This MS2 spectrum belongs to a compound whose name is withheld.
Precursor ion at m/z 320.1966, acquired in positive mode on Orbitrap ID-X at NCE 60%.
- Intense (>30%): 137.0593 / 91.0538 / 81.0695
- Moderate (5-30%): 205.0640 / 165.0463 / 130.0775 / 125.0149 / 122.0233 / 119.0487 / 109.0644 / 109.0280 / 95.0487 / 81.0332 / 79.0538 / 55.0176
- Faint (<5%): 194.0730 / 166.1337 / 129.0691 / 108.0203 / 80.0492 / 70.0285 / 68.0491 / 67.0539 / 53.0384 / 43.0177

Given [M+H]+, one obtains M = 320.1966 - 1.0073 = 319.1893 Da.
Candidates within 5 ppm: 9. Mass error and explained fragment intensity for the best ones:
C17H25N3O3 -0.8 ppm, 92%
C12H26ClN7O +1.8 ppm, 63%
C11H26N7O2P +2.4 ppm, 88%
C10H22FN9O2 +4.0 ppm, 87%
Fragment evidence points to C17H25N3O3; deviation -0.8 ppm, 7 rings plus double bonds.
How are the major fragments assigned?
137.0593 C8H9O2+, loss of C9H17N3O
109.0280 C6H5O2+, loss of C11H21N3O
91.0538 C7H7+, loss of C10H19N3O3
81.0695 C6H9+, loss of C11H17N3O3
79.0538 C6H7+, loss of C11H19N3O3
Bond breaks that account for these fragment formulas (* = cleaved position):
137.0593 *C(=O)c1ccoc1CCC
109.0280 *Cc1occc1C(*)=O
What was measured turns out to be CCCc1occc1C(=O)N1CCC(N2CCCNC2=O)CC1, i.e. C17H25N3O3.
